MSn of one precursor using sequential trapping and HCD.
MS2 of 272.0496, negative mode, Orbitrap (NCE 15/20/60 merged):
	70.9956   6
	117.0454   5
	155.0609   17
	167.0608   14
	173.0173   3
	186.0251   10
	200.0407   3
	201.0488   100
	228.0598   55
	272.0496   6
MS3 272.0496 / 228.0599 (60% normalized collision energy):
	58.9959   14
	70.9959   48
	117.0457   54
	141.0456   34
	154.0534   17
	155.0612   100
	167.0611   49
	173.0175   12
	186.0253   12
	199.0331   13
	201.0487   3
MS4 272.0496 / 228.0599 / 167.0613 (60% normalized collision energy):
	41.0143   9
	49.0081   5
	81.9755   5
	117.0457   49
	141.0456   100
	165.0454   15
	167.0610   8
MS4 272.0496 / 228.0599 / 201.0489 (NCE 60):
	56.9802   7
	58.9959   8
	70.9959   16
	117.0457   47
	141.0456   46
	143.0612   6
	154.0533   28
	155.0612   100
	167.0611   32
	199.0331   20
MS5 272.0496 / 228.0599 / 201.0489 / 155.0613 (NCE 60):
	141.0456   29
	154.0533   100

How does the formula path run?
C13H10N3O2S-, minus CO2 gives C12H10N3S-, minus CH3NS gives C11H7N2-
C13H10N3O2S-, minus CO2 gives C12H10N3S-, minus CHN gives C11H9N2S-, minus CH2S gives C10H7N2-
adduct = [M-H]-
formula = C13H11N3O2S
smiles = Cc1ncsc1-c1nc2ccccc2n1CC(=O)O
name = 2-[2-(4-methyl-1,3-thiazol-5-yl)-1H-1,3-benzodiazol-1-yl]acetic acid
